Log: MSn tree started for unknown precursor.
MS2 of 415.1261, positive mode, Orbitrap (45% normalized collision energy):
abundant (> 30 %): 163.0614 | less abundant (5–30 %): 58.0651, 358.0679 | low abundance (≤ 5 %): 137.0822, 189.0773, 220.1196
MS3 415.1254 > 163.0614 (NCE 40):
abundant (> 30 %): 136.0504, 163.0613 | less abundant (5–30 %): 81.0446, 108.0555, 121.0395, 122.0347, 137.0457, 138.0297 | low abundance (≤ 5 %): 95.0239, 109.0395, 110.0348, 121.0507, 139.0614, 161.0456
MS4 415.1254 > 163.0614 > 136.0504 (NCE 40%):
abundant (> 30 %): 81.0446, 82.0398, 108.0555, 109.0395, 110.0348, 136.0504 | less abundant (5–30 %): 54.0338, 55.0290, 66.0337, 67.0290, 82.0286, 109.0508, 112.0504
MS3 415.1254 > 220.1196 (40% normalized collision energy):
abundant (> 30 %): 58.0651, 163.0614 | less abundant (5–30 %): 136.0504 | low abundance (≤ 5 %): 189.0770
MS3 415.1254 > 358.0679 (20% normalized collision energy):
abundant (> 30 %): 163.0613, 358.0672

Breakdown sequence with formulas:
C17H19ClF3N6O+ -(C10H12ClF3N2)-> C7H7N4O+ -(CHN)-> C6H6N3O+
C17H19ClF3N6O+ -(C7H5ClF3N)-> C10H14N5O+
C17H19ClF3N6O+ -(C3H7N)-> C14H12ClF3N5O+
Adduct: [M+H]+
Formula: C17H18ClF3N6O
Smiles: CN1CCN(c2ncc(NC(=O)Nc3ccc(Cl)c(C(F)(F)F)c3)cn2)CC1
